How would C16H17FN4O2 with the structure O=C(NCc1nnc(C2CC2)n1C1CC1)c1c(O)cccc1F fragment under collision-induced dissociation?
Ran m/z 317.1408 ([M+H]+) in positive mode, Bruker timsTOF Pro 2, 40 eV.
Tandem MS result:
93.0455 5
94.0658 6
110.0722 9
121.0643 2
122.0726 10
134.0722 8
137.0830 7
139.0201 32
147.0804 3
150.1038 23
161.0949 2
162.1035 100
179.1304 49
